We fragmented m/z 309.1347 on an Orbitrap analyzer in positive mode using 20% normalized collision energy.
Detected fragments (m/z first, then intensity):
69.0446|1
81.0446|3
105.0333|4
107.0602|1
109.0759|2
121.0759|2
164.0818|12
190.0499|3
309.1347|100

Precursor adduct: [M+H]+
Which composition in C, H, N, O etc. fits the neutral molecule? C17H16N4O2
Top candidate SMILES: O=C(c1cc(-c2ccccc2)on1)N1CC(Cn2ccnc2)C1
Title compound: 3-{3-[(1H-imidazol-1-yl)methyl]azetidine-1-carbonyl}-5-phenyl-1,2-oxazole
